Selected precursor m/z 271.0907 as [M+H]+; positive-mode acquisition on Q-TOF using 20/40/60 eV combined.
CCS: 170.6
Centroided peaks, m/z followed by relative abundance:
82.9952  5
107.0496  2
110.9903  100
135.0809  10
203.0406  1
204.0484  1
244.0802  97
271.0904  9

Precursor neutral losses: CHN (hydrogen cyanide) to 244.0802. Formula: C15H14N2OS. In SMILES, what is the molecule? CC(C)(C#N)c1ccc(NC(=O)c2cccs2)cc1. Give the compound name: N-[4-(1-cyano-1-methylethyl)phenyl]thiophene-2-carboxamide.
